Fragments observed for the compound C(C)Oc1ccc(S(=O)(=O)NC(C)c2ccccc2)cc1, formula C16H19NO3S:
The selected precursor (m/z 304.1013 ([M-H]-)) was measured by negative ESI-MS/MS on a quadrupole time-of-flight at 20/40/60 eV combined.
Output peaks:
304.1036(100) / 185.0281(30) /
108.0221(28) / 92.0257(25) /
260.0390(10) / 182.0297(7) /
118.0687(6) / 155.9878(6) /
260.0342(5) / 196.0759(4) /
155.9927(3) / 63.9641(2)
CCS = 173.6
